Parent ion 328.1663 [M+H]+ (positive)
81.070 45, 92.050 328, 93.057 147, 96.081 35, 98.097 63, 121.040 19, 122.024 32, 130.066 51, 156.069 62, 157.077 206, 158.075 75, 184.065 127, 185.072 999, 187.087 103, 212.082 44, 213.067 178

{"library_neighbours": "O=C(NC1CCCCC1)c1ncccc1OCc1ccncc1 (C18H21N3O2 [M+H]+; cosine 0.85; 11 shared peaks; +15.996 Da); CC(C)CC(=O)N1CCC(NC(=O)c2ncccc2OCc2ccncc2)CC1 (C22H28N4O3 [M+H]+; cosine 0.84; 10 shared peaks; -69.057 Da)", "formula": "C18H21N3O3", "smiles": "O=C(NC1CCCCC1O)c1ncccc1OCc1ccncc1", "instrument": "Bruker timsTOF Pro 2", "collision_energy": "40 eV", "ccs": "177.8"}
